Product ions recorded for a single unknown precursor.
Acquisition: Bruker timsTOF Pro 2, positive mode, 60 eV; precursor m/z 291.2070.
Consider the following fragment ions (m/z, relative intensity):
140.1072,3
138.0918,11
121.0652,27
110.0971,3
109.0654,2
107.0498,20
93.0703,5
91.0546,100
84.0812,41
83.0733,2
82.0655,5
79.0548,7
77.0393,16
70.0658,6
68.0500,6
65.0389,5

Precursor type [M+H]+; M(neutral) = 291.2070 - 1.0073 = 290.1997 Da.
A 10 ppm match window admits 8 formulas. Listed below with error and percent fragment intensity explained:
C17H26N2O2 +1.0 ppm, 100%
C10H26N8S -1.3 ppm, 32%
C12H27ClN6 +4.0 ppm, 44%
C10H23FN8O +6.3 ppm, 37%
We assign C17H26N2O2, which fits the MS/MS peaks best (+1.0 ppm; RDBE = 6).
The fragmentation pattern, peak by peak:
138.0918 C8H12NO+, loss of C9H15NO
121.0652 C8H9O+, loss of C9H18N2O
107.0498 C7H7O+, loss of C10H20N2O
91.0546 C7H7+, loss of C10H20N2O2
84.0812 C5H10N+, loss of C12H17NO2; tetrahydropyridinium (piperidine type)
79.0548 C6H7+, loss of C11H20N2O2
77.0393 C6H5+, loss of C11H22N2O2; phenyl
70.0658 C4H8N+, loss of C13H19NO2
68.0500 C4H6N+, loss of C13H21NO2
For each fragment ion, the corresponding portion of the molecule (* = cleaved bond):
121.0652 *C(*)Oc1ccccc1C
107.0498 *Oc1ccccc1C
91.0546 *c1ccccc1C
79.0548 *c1ccccc1*
The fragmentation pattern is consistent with CCC(Oc1ccccc1C)C(=O)N1CCCC(NC)C1, formula C17H26N2O2.
Stereochemistry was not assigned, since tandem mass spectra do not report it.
